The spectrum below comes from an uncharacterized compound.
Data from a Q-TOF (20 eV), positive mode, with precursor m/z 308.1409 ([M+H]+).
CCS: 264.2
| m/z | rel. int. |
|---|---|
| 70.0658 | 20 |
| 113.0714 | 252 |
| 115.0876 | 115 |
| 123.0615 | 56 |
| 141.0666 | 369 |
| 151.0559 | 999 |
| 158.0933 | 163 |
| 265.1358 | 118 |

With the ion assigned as [M+H]+, the free molecule has mass 308.1409 - 1.0073 = 307.1336.
Elemental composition C15H18FN3O3 (+1.3 ppm, RDBE 8), picked from 31 formulas within 10 ppm.
Peak-by-peak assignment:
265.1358 C14H18FN2O2+, loss of isocyanic acid (CHNO)
158.0933 C6H12N3O2+, loss of C9H7FO
151.0559 C9H8FO+, loss of C6H11N3O2
123.0615 C8H8F+, loss of C7H11N3O3
115.0876 C5H11N2O+, loss of C10H8FNO2
113.0714 C5H9N2O+, loss of C10H10FNO2
The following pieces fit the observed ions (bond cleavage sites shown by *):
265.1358 *N1CCCC1C(=O)NC1CCOc2c(F)cccc21
158.0933 *NC(=O)C1CCCN1C(N)=O
151.0559 *C1CCOc2c(F)cccc21
115.0876 *C1CCCN1C(N)=O
The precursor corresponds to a C15H18FN3O3 species with structure NC(=O)N1CCCC1C(=O)NC1CCOc2c(F)cccc21.
